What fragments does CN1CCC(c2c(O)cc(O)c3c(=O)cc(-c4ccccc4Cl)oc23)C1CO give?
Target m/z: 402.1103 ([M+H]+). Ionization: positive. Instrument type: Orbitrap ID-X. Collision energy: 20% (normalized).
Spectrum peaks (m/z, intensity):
high	402.1100
mid	359.0675
low	44.0492
